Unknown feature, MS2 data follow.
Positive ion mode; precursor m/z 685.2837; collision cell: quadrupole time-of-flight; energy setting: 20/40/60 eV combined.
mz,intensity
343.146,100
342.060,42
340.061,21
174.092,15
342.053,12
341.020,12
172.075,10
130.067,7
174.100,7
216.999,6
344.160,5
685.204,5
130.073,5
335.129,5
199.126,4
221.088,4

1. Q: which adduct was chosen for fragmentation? [2M+H]+
2. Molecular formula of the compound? C19H19FN2O3
3. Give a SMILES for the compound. c1ccc2c(c1)C(CCC(=O)Nc1cccc(O)c1F)CN2C(C)=O
